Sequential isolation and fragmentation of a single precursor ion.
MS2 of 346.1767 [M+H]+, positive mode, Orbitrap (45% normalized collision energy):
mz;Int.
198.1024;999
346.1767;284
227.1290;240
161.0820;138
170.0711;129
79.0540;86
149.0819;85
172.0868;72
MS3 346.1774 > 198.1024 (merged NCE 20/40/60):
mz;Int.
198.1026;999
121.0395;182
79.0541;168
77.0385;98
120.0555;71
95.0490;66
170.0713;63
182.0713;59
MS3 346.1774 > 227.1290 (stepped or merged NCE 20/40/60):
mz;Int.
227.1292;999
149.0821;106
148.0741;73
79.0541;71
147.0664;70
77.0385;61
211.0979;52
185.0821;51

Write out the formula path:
C19H20N7+ -(C7H8N4)-> C12H12N3+
C19H20N7+ -(C6H5N3)-> C13H15N4+
1. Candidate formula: C19H19N7
2. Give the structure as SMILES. Cn1c(N2CCC3CN(c4ccc(C#N)cn4)CC32)nc2cccnc21
